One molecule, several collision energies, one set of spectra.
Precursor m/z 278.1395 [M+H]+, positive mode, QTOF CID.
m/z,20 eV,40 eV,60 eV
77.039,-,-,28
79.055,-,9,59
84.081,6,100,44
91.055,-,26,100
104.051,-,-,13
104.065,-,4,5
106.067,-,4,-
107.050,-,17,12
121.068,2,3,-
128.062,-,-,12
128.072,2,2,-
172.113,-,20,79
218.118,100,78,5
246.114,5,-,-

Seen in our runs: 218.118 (C13H16NO2+) tops the low-energy scan, 91.055 (C7H7+) tops the high-energy scan.
{"fragments": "218.118 C13H16NO2+, 172.113 C12H14N+, 107.050 C7H7O+, 104.051 C7H6N+, 91.055 C7H7+, 84.081 C5H10N+, 79.055 C6H7+, 77.039 C6H5+", "formula": "C15H19NO4", "smiles": "COC(C(=O)N1CCCCC1C(=O)O)c1ccccc1"}
